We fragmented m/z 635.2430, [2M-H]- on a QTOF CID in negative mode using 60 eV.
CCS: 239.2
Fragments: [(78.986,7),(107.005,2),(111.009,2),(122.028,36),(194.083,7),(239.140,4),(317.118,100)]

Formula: C13H22N2O5S
Precursor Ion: C26H43N4O10S2-
Smiles: CCN(C1CCN(C(=O)C2CC2C(=O)O)CC1)S(C)(=O)=O
Name: 2-[4-(N-ethylmethanesulfonamido)piperidine-1-carbonyl]cyclopropane-1-carboxylic acid
